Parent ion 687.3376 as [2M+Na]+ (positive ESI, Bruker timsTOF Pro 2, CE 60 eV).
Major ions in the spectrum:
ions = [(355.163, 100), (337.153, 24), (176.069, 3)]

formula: C18H24N2O4
smiles: COC(=O)c1cc(NC(=O)CN2CCCCCC2=O)cc(C)c1C
name: methyl 2,3-dimethyl-5-[2-(2-oxoazepan-1-yl)acetamido]benzoate
